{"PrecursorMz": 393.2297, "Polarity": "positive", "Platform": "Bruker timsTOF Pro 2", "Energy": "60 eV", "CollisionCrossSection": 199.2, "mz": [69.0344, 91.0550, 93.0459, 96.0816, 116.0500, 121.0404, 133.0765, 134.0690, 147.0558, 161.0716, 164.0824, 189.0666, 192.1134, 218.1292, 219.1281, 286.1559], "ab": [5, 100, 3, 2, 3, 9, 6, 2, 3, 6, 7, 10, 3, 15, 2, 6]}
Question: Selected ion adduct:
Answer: [M+H]+
Question: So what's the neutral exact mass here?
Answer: 392.2212
Question: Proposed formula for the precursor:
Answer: C23H29N4O2+
Question: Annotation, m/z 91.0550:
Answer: C7H7+
Question: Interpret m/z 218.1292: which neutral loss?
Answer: C11H13NO
Question: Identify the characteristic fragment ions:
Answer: 91.0550 = benzyl/tropylium
Question: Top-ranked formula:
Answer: C23H28N4O2
Question: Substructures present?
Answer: amide, tertiary amine, benzene ring, pyridine, piperazine
Question: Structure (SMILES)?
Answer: CC1(C)CN(C(=O)c2ccnc(NC(=O)C3CC3)c2)CCN1Cc1ccccc1
